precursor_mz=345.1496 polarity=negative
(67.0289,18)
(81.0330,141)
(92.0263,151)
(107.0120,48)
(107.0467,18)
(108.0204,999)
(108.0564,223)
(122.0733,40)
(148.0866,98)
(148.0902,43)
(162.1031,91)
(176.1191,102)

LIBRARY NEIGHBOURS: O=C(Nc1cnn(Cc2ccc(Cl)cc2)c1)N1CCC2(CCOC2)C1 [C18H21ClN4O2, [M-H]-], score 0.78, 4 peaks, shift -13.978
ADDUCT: [M-H]-
CANDIDATE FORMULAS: C18H23ClN4O (+2.4 ppm), C17H28Cl2N2O (-2.9 ppm), C13H20F6N4 (-6.8 ppm); 64 CHNOPSFCl formulas within 10 ppm
FORMULA: C18H23ClN4O
PRECURSOR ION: C18H22ClN4O-
GROUPS: urea; benzene ring; pyrazole; aryl chloride
SMILES: CCN(CCC1CC1)C(=O)Nc1cnn(Cc2ccc(Cl)cc2)c1
INSTRUMENT: Bruker timsTOF Pro 2
COLLISION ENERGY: 60 eV
CCS: 195.0
